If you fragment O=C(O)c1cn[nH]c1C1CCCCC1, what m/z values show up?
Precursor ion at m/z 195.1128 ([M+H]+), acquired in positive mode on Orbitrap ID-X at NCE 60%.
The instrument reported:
[41.0384, 0.03 / 42.0337, 0.02 / 53.0383, 0.02 / 55.0540, 1.00 / 69.0444, 0.15 / 80.0491, 0.03 / 81.0444, 0.03 / 83.0852, 0.04 / 95.0237, 0.05 / 97.0072, 0.02 / 113.0341, 0.02 / 121.0393, 0.04]
